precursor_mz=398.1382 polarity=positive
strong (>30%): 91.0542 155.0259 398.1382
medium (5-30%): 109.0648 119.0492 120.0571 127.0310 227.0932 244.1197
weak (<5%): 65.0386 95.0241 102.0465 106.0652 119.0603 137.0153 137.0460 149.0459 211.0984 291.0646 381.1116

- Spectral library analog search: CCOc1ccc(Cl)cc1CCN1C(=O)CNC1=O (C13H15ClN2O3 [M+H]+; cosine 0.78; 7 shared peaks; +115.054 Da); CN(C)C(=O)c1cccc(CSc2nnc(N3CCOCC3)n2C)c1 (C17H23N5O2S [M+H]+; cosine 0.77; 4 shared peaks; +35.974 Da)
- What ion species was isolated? [M+H]+
- Molecular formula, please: C20H20ClN5O2
- For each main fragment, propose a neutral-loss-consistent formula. 381.1116 C20H18ClN4O2+; 244.1197 C12H14N5O+; 227.0932 C12H11N4O+; 155.0259 C8H8ClO+; 127.0310 C7H8Cl+; 119.0492 C8H7O+; 109.0648 C7H9O+; 91.0542 C7H7+
- Hallmark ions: 91.0542 = benzyl/tropylium
- Structure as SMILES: NC(=O)c1cnc(NCCc2ccc(O)c(Cl)c2)nc1NCc1ccccc1
- Instrument: Orbitrap ID-X
- CE: merged NCE 20/45/60
